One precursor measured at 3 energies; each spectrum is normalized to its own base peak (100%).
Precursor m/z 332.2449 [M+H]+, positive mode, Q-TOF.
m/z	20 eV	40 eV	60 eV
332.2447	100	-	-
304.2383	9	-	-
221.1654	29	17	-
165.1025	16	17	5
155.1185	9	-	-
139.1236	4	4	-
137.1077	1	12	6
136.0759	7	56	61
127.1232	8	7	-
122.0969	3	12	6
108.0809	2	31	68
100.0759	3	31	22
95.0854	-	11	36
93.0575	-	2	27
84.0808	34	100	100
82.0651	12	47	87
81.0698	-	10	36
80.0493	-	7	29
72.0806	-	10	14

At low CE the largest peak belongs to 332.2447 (C18H30N5O+); by high CE, 84.0808 (C5H10N+) is largest.
Q: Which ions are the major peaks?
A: 136.0759 C8H10NO+, 122.0969 C8H12N+, 108.0809 C7H10N+, 100.0759 C5H10NO+, 95.0854 C7H11+, 84.0808 C5H10N+, 82.0651 C5H8N+, 81.0698 C6H9+
Q: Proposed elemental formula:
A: C18H29N5O
Q: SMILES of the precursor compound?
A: Cc1c(C(=O)NCCC2CC3CCC2C3)nnn1C1CCNCC1
